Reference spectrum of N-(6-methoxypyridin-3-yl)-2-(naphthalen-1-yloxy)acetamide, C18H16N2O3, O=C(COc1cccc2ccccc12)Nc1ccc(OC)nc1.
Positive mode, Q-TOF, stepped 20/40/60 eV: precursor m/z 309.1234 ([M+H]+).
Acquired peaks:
mz,intensity,formula
109.0404,37,C5H5N2O+
124.0640,35,C6H8N2O+
150.0433,25,C7H6N2O2+
151.0509,58,C7H7N2O2+
165.0667,82,C8H9N2O2+
166.0738,59,C8H10N2O2+
309.1240,100,C18H17N2O3+
CCS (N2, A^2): 175.3
